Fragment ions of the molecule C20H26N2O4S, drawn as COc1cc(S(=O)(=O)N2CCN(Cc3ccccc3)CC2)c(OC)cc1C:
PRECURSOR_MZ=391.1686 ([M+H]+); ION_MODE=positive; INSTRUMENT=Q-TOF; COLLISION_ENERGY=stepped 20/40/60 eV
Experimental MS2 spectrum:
peaks = {83.060: (0.07, "C4H7N2+"), 84.068: (0.04, "C4H8N2+"), 85.076: (0.03, "C4H9N2+"), 91.054: (1.00, "C7H7+"), 104.063: (0.04, "C8H8+"), 120.081: (0.05, "C8H10N+"), 132.081: (0.03, "C9H10N+"), 134.097: (0.37, "C9H12N+"), 175.123: (0.09, "C11H15N2+"), 199.043: (0.03, "C9H11O3S+"), 242.131: 0.07, 391.170: (0.95, "C20H27N2O4S+")}
